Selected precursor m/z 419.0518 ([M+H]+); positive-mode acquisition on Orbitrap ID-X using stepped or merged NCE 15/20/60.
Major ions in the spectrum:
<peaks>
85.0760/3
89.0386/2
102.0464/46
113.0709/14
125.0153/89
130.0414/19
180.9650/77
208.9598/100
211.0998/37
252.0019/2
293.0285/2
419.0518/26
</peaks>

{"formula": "C20H20BrClN2O", "smiles": "O=C(C=Cc1ccc(Br)cc1)N1CCN(Cc2ccc(Cl)cc2)CC1"}
